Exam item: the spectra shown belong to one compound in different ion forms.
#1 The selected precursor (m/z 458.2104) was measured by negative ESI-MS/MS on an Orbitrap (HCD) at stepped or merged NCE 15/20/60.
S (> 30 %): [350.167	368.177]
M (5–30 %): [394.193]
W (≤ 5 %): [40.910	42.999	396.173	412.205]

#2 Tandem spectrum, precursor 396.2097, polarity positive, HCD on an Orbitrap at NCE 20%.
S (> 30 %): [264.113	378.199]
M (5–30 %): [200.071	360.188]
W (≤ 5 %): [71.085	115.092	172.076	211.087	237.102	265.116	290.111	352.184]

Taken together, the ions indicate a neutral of 413.2122 from 458.2104 as [M+HCOO]-, 413.2130 from 396.2097 as [M+H-H2O]+.
1. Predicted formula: C21H28BN3O5
2. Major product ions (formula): from the [M+H-H2O]+ precursor, 378.199 C21H25BN3O3+; 360.188 C21H23BN3O2+; 290.111 C16H13BN3O2+; 264.113 C16H14N3O+; 237.102 C15H13N2O+
3. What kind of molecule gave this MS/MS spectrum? Organic acids and derivatives > Carboxylic acids and derivatives > Amino acids, peptides, and analogues
4. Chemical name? Delanzomib
5. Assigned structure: CC(C)CC(NC(=O)C(NC(=O)c1cccc(-c2ccccc2)n1)C(C)O)B(O)O
